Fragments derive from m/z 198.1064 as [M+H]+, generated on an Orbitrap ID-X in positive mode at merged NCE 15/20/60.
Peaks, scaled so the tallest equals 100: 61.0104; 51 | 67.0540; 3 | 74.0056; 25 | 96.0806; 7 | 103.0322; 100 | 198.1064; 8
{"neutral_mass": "197.0987", "formula": "C9H15N3S", "smiles": "C#CC(C)(C)N1CN=C(SC)NC1"}
